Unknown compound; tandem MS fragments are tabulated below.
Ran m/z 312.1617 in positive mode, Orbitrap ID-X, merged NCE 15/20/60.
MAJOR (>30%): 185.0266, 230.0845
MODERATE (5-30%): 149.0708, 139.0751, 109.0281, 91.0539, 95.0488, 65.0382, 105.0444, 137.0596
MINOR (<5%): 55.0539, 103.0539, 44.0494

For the [M+H]+ case the neutral comes to 312.1617 - 1.0073 = 311.1544 Da.
13 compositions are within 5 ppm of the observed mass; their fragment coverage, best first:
C16H25NO3S -3.5 ppm, 91%
C14H19F2N5O -4.3 ppm, 86%
C14H27F2NS2 -2.8 ppm, 62%
C16H22FNO4 +3.7 ppm, 32%
C10H26N5O2PS -0.2 ppm, 18%
Fragments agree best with C16H25NO3S, which has 5 rings plus double bonds and a -3.5 ppm error.
Annotated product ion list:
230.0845 C10H16NO3S+, loss of C6H10
185.0266 C8H9O3S+, loss of C8H17N
95.0488 C6H7O+, loss of C10H19NO2S
91.0539 C7H7+, loss of C9H19NO3S
65.0382 C5H5+, loss of C11H21NO3S
55.0539 C4H7+, loss of C12H19NO3S
Cleaved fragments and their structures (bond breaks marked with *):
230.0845 *N(CC)S(=O)(=O)c1ccc(OCC)cc1
185.0266 *S(=O)(=O)c1ccc(OCC)cc1
95.0488 *Oc1ccc(*)cc1
Confirmed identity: cyclohexyl[(4-ethoxyphenyl)sulfonyl]ethylamine, C16H25NO3S, CCOc1ccc(S(=O)(=O)N(CC)C2CCCCC2)cc1
